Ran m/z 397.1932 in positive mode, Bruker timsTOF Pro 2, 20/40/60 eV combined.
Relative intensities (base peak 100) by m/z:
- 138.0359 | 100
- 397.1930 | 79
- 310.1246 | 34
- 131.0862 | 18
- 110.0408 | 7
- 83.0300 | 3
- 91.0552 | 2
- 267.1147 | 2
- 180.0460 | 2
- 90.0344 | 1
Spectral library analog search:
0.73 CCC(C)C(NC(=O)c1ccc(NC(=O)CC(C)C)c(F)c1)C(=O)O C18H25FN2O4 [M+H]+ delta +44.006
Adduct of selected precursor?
[M+H]+
Exact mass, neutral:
396.1849
Which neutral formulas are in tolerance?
C23H25FN2O3 (+2.5 ppm), C18H25F5N2O2 (+5.8 ppm), C23H28ClF3 (+7.0 ppm), C21H24F4N2O (+8.7 ppm), C12H29N8O3PS (+9.7 ppm); 90 CHNOPSFCl formulas within 10 ppm
Identify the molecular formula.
C23H25FN2O3
Key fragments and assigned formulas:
310.1246 C19H17FNO2+, 138.0359 C7H5FNO+, 110.0408 C6H5FN+
How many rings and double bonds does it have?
12
Candidate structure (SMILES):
O=C(CC1CCCc2ccccc21)Nc1ccc(C(=O)N2CCOCC2)c(F)c1
